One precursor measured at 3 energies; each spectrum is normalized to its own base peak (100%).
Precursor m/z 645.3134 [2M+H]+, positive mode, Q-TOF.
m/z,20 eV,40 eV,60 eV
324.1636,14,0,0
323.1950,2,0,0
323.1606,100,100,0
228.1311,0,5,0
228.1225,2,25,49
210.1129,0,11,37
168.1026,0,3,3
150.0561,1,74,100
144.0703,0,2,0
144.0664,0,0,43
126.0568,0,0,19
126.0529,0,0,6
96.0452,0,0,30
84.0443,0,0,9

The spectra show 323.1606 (C16H23N2O5+) as the strongest signal at low energy, with 150.0561 (C8H8NO2+) taking its place at high energy.
{"formula": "C16H22N2O5", "smiles": "O=C(O)CCN(C(=O)CCn1ccccc1=O)C1CCOCC1"}
